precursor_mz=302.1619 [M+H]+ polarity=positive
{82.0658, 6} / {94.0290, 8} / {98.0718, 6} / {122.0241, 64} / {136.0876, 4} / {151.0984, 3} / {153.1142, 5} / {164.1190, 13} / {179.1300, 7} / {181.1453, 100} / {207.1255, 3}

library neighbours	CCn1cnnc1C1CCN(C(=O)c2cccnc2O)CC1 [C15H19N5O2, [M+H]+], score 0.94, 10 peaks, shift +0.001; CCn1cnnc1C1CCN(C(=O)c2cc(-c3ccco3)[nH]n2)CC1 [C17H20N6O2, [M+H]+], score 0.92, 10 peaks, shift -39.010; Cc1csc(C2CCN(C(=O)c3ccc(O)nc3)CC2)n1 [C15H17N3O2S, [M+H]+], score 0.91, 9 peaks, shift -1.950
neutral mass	301.1539
formula	C15H19N5O2
groups	amide, pyridine, piperidine
smiles	CCn1cnnc1C1CCN(C(=O)c2ccc(O)nc2)CC1
instrument	Bruker timsTOF Pro 2
collision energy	40 eV
ccs	169.8
